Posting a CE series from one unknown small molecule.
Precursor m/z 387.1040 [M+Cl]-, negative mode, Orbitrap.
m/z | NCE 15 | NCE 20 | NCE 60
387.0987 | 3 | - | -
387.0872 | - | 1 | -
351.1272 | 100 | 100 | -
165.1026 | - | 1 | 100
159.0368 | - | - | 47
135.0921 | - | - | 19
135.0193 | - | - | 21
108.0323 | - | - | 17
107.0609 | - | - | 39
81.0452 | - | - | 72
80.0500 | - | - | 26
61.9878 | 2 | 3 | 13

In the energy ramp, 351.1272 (C16H17F2N4O3-) starts as the base peak and 165.1026 (C9H13N2O-) ends as it.
- Write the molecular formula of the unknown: C16H18F2N4O3
- Predicted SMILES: Cc1c(C(=O)Nc2ccc(OC(F)F)nc2)cnn1C1CCOCC1
